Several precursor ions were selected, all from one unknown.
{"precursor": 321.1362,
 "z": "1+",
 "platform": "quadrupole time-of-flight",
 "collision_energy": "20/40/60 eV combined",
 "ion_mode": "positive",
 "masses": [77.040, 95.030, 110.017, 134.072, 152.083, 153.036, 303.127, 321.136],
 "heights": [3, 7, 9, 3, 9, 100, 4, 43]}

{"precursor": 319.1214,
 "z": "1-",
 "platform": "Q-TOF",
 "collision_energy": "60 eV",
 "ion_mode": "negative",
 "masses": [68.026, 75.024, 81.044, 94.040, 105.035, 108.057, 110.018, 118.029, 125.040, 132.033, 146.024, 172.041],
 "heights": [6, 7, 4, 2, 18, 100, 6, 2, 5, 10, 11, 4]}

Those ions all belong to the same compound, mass 320.1289 from 321.1362 as [M+H]+; 320.1287 from 319.1214 as [M-H]-.
{"formula": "C15H17FN4O3", "fragments": "from the [M-H]- precursor, 146.024 C8H4NO2-, 108.057 C5H6N3-, 105.035 C7H5O-, 75.024 C6H3-, 68.026 C2H2N3-", "smiles": "COc1ccc(C(=O)NCC2CCC(c3ncn[nH]3)O2)c(F)c1"}
